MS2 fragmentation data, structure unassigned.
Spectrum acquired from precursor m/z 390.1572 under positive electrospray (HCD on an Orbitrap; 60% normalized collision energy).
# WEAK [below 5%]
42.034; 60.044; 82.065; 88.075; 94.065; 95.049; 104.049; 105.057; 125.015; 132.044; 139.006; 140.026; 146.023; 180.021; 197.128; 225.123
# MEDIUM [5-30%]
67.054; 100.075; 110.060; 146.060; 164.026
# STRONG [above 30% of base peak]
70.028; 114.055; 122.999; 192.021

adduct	[M+H]+
neutral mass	389.1506
precursor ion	C20H25ClN3O3+
fragments	192.021 C10H7ClNO+; 114.055 C5H8NO2+; 70.028 C3H4NO+
diagnostic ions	100.075 = methylene-morpholinium
formula	C20H24ClN3O3
rdbe	10
groups	amide, benzene ring, indole, piperidine, morpholine, aryl chloride
smiles	c1(C(=O)N2CCCC(C(=O)N3CCOCC3)C2)c(Cl)c2ccccc2n1C
